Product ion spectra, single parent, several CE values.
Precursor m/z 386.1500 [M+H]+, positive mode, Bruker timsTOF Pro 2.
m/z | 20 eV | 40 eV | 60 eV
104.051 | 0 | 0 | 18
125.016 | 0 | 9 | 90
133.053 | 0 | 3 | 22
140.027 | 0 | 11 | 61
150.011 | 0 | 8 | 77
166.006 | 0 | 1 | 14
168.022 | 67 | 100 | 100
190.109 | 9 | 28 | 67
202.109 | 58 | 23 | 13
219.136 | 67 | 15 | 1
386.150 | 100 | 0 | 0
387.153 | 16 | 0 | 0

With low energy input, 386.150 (C18H21ClN7O+) is the prominent product ion; with high energy input, 168.022 (C8H7ClNO+) is.
Which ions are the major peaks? 219.136 C10H15N6+; 202.109 C10H12N5+; 190.109 C9H12N5+; 168.022 C8H7ClNO+; 166.006 C8H5ClNO+; 150.011 C8H5ClN+; 140.027 C7H7ClN+; 125.016 C7H6Cl+. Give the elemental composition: C18H20ClN7O. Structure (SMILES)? CCc1nnc(C2CN(C(=O)c3ccc(Cl)cc3NC)Cc3c[nH]nc32)[nH]1.
